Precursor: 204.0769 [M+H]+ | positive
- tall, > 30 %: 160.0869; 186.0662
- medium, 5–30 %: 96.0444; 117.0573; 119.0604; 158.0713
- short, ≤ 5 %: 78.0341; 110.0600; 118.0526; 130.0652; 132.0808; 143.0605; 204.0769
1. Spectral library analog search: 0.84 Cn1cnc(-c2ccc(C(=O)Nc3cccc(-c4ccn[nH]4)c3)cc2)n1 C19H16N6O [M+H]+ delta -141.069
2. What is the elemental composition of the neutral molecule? C10H9N3O2
3. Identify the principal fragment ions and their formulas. 186.0662 C10H8N3O+; 160.0869 C9H10N3+; 158.0713 C9H8N3+
4. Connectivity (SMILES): Cc1cc(C(=O)O)nn1-c1ccccn1
5. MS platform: Orbitrap ID-X
6. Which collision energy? NCE 30%
